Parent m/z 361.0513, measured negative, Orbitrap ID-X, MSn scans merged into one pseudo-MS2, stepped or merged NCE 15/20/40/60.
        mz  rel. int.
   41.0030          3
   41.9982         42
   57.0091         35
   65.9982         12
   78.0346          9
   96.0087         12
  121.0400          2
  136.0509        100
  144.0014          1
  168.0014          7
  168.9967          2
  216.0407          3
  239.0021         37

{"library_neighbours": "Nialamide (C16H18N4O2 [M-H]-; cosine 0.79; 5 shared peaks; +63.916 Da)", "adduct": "[M-H]-", "candidate_formulas": "C17H16ClN2O3P (-0.4 ppm), C13H21ClF2O3S2 (-0.8 ppm), C16H12ClFN4O3 (+1.1 ppm), C11H15ClF4N4OS (-1.5 ppm); 72 CHNOPSFCl formulas within 5 ppm", "formula": "C16H12ClFN4O3", "class": "Organoheterocyclic compounds > Pyrrolidines > Phenylpyrrolidines", "groups": "amide, imide, benzene ring, pyridine, aryl fluoride, aryl chloride", "smiles": "c1cc(F)c(Cl)cc1N1C(=O)CC(NNC(=O)c2ccncc2)C1=O"}
